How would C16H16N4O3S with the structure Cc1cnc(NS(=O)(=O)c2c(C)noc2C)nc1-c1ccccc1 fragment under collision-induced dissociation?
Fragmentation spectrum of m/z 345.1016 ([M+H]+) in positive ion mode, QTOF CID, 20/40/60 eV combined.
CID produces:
strong (>30%): 248.049 [C11H10N3O2S+] 345.102 [C16H17N4O3S+] 184.087 [C11H10N3+]
medium (5-30%): 157.076 [C10H9N2+] 115.055 116.051 142.064
